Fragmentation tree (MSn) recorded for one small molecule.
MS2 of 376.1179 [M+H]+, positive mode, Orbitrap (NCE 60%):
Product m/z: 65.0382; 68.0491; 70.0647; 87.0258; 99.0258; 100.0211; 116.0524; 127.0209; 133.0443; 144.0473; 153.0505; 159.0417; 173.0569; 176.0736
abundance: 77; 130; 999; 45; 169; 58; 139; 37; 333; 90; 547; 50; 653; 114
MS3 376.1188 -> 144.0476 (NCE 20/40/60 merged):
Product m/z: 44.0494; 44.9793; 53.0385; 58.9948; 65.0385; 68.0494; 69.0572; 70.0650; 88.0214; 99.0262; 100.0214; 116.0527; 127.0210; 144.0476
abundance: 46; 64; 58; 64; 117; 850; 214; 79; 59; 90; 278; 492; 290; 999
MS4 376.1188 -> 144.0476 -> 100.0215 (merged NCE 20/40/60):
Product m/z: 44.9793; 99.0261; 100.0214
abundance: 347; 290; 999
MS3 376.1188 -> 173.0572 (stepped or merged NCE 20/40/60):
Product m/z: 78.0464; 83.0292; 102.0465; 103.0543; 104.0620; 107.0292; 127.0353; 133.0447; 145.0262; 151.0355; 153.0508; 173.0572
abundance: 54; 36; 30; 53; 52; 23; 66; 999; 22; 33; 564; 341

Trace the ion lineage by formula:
C17H21F3NO3S+ -(C11H11F3O2)-> C6H10NOS+ -(C2H4O)-> C4H6NS+
C17H21F3NO3S+ -(C8H13NO3S)-> C9H8F3+
Best-fit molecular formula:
C17H20F3NO3S
Translate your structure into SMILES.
COC(=O)CSC1CCN(C(=O)CCc2ccc(C(F)(F)F)cc2)C1
